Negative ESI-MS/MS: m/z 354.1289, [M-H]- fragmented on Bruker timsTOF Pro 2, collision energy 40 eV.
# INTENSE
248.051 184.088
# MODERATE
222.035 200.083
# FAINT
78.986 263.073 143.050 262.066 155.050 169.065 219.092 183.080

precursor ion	C19H20N3O2S-
fragments	263.073 C12H13N3O2S-; 262.066 C12H12N3O2S-; 184.088 C11H10N3-; 78.986 CH3O2S-
neutral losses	C7H8 (toluene) to 262.066
formula	C19H21N3O2S
rdbe	11
name	6-methanesulfonyl-N-(1-phenylbutan-2-yl)quinazolin-4-amine
smiles	CCC(Cc1ccccc1)Nc1ncnc2ccc(S(C)(=O)=O)cc12
